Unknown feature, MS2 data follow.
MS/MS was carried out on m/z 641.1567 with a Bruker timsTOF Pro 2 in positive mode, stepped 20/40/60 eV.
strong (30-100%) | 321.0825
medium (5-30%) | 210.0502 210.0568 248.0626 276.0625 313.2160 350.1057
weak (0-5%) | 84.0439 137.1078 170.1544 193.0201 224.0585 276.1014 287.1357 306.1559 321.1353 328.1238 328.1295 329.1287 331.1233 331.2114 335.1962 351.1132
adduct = [2M+H]+
formula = C14H13FN4O2S
smiles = O=C1CCC(C(=O)Nc2nnc(Cc3cccc(F)c3)s2)N1
